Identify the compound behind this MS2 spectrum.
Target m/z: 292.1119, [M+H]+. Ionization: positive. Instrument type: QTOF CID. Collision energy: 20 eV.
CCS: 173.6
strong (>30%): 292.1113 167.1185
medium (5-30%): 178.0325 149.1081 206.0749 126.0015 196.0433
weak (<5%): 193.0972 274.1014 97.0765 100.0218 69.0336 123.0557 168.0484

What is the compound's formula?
C14H17N3O2S
What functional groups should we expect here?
amide; thiophene; pyrazole
Proposed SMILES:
C1CC(C(=O)Nc2ccsc2)C(c2cnn(CC)c2)O1
